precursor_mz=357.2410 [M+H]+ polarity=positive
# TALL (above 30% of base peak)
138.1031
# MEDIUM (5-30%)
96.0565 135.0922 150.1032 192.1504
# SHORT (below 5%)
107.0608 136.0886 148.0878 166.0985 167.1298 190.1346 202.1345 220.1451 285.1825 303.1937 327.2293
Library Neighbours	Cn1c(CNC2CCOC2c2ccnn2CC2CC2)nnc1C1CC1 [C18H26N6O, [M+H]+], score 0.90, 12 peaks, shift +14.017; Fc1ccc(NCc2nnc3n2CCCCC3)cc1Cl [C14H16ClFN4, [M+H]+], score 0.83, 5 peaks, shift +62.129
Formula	C19H28N6O
Precursor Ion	C19H29N6O+
Rdbe	9
Smiles	c1cc(C2OCCC2NCc2nnc3n2CCCCC3)n(CC2CC2)n1
Instrument	Bruker timsTOF Pro 2
Collision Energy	40 eV
Ccs	183.6
